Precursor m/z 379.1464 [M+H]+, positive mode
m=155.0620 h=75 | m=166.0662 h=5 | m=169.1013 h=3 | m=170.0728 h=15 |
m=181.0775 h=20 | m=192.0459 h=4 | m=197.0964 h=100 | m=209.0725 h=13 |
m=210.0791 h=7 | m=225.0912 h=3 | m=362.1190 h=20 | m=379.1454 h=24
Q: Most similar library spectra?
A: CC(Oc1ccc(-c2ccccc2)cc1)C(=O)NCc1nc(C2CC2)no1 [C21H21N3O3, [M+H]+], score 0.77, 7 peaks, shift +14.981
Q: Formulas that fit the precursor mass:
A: C22H19FN2O3 (+3.0 ppm), C12H23FN8OS2 (-7.7 ppm), C18H22N2O7 (-9.5 ppm); 122 CHNOPSFCl formulas within 10 ppm
Q: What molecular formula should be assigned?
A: C22H19FN2O3
Q: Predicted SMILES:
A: C(N)(=O)c1cc(NC(=O)C(C)Oc2ccc(-c3ccccc3)cc2)ccc1F
Q: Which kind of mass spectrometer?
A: Bruker timsTOF Pro 2
Q: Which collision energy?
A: 20 eV
Q: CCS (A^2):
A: 200.4
